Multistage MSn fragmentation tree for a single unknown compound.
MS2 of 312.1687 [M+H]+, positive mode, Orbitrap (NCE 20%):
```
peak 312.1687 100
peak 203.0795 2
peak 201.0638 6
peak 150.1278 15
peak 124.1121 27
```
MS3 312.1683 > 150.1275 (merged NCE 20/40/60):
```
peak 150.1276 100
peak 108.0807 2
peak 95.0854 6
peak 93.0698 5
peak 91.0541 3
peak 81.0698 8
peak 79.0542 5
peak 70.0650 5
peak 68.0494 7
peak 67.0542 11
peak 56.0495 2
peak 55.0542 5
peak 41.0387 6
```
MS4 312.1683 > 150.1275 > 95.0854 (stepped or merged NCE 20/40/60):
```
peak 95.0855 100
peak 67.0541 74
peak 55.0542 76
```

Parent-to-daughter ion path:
C16H21F3N3+ -(C6H5F3N2)-> C10H16N+ -(C3H5N)-> C7H11+
Give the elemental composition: C16H20F3N3. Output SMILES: FC(F)(F)c1cccnc1N1CC(N2CC3CCCC3C2)C1.
